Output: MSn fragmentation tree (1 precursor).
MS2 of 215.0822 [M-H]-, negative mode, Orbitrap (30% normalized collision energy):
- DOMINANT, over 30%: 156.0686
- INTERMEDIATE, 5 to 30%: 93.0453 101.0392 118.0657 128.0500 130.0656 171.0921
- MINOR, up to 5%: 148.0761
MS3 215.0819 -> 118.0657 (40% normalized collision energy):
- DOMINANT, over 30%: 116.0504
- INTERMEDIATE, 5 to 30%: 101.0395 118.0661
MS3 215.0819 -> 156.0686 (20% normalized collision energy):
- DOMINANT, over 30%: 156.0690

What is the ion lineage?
C12H11N2O2- -(C2H3O2)-> C10H8N2-
FORMULA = C12H12N2O2
SMILES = Cc1nn(CC(=O)O)cc1-c1ccccc1
